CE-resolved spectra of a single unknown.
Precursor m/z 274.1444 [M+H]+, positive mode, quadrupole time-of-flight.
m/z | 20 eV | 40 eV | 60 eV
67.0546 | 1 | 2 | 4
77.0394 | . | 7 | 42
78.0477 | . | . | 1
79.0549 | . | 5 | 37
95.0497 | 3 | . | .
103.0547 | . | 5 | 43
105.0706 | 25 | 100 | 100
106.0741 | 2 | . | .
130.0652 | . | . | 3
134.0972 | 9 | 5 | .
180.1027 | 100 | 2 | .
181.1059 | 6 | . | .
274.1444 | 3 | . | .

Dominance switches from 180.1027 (C10H14NO2+) to 105.0706 (C8H9+) across the collision energy range.
Annotate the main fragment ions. 180.1027 C10H14NO2+; 105.0706 C8H9+; 103.0547 C8H7+; 79.0549 C6H7+; 77.0394 C6H5+. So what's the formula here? C16H19NO3. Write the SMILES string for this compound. O=C(O)CN(CCc1ccccc1)C(=O)C1CC=CC1.
